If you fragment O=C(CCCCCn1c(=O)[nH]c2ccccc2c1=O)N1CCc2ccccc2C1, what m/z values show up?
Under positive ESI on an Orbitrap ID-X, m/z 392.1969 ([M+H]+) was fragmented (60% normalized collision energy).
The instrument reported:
mzs = [175.0504, 163.0501, 160.0756, 146.0235, 134.0962, 117.0696, 105.0695];
intensities = [4, 71, 6, 28, 100, 10, 11];
